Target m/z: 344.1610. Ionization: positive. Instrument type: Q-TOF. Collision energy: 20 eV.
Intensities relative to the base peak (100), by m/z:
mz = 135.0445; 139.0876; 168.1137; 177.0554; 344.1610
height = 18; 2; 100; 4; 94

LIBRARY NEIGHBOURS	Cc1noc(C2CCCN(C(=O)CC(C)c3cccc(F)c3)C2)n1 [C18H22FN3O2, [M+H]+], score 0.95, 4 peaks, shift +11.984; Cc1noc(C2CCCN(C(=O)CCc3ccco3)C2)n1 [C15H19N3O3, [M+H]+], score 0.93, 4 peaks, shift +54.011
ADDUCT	[M+H]+
NEUTRAL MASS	343.1532
FORMULA	C18H21N3O4
FRAGMENTS	177.0554 C10H9O3+; 168.1137 C8H14N3O+; 135.0445 C8H7O2+
RDBE	10
SMILES	Cc1noc(C2CCCN(C(=O)CCc3ccc4c(c3)OCO4)C2)n1
NAME	3-(1,3-dioxaindan-5-yl)-1-[3-(3-methyl-1,2,4-oxadiazol-5-yl)piperidin-1-yl]propan-1-one
